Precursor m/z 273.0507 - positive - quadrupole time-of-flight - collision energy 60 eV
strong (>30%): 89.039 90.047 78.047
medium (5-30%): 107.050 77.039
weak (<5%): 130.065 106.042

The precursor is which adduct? [M+H]+. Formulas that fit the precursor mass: C11H10F2N2O2S (+1.2 ppm), C6H11ClF2N6S (+4.3 ppm), C7H13ClN2O7 (+8.4 ppm), C11H5FN6O2 (-8.7 ppm); 39 CHNOPSFCl formulas within 10 ppm. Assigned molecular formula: C11H10F2N2O2S. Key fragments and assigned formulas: 90.047 C7H6+; 89.039 C7H5+; 78.047 C6H6+. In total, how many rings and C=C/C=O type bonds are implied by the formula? 7. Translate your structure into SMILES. O=S(=O)(c1ccc(Cn2cccn2)cc1)C(F)F.
